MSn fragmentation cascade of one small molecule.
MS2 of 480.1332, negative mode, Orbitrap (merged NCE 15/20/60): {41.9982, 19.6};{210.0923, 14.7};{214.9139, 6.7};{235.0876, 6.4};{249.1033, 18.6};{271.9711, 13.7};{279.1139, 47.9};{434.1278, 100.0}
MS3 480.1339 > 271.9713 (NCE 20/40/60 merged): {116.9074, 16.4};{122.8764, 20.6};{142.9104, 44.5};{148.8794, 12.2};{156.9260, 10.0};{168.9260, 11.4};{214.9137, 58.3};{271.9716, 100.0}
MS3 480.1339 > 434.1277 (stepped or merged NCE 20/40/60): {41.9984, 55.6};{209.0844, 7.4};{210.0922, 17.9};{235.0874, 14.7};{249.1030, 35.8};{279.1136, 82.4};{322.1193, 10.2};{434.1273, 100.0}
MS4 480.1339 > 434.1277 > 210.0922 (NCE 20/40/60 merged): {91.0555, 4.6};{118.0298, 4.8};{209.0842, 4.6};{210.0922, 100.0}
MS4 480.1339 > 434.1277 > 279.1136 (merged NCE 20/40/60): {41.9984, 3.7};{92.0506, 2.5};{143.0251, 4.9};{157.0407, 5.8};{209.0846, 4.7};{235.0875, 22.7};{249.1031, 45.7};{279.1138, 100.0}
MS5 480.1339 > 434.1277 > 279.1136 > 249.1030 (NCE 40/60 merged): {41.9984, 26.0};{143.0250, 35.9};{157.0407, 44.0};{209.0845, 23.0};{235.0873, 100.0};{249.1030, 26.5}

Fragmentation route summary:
C25H23ClN3O5- -(CH2O2)-> C24H21ClN3O3- -(C10H9ClN2O2)-> C14H12NO-
C25H23ClN3O5- -(CH2O2)-> C24H21ClN3O3- -(C7H6ClNO)-> C17H15N2O2- -(CH2O)-> C16H13N2O-
What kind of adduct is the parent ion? [M+HCOO]-
Which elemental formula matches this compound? C24H22ClN3O3
Identify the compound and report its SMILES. c1cc(C(=O)NCCNC(=O)c2ccccc2Cl)ccc1NC(=O)c1ccc(C)cc1
